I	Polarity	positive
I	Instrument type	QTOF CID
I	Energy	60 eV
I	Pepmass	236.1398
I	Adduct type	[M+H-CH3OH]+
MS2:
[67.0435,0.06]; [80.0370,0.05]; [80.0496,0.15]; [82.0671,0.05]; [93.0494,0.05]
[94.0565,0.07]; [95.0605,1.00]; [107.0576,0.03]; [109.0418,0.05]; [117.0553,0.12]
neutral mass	267.1583
candidate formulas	C13H21N3O3 (+1.7 ppm), C10H22FN3O4 (-2.6 ppm), C11H26NO4P (-4.5 ppm), C12H26ClNO3 (-5.2 ppm), C13H21F4N (-8.5 ppm); 10 CHNOPSFCl formulas within 10 ppm
formula	C13H21N3O3
fragments	95.0605 C5H7N2+; 80.0496 C5H6N+; 80.0370 C4H4N2+; 67.0435 C4H5N+
groups	amide, methoxy, pyrrolidine, pyrazole
smiles	COCC1CC(OC)CN1C(=O)Cc1ccnn1C
name	1-[(2S,4S)-4-methoxy-2-(methoxymethyl)pyrrolidin-1-yl]-2-(1-methyl-1H-pyrazol-5-yl)ethan-1-one
